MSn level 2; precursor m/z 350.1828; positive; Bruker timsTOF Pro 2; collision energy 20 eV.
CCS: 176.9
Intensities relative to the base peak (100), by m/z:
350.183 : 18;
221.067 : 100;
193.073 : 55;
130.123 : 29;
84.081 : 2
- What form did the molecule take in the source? [M+H]+
- Elemental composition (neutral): C16H23N5O4
- What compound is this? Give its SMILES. CCOC1CCCN(C(=O)Cn2c(=O)c3c(ncn3C)n(C)c2=O)C1
